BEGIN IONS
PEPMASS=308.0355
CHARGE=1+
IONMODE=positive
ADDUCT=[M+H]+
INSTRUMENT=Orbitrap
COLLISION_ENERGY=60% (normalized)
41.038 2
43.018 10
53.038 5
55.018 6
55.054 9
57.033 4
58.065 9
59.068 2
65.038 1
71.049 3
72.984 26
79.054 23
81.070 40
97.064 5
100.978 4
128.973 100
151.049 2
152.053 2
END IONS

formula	C11H14ClNO5S
smiles	O=C(NS(=O)(=O)CC1CCCCO1)c1ccc(Cl)o1
